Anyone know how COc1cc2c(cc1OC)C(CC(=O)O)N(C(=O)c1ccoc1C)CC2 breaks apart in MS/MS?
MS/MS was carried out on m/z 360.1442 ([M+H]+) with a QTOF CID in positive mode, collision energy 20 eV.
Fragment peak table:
109.0290 76
192.1025 15
216.1028 100
217.0883 7
234.1129 4
300.1238 85
316.1550 7
342.1349 33
360.1438 4
CCS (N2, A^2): 185.7
